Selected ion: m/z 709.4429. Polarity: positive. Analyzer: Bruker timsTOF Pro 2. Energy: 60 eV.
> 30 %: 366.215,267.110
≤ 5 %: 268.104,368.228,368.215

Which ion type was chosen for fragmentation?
[2M+Na]+
From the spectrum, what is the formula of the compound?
C20H29N3O2
Note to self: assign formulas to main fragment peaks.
366.215 C20H29N3NaO2+
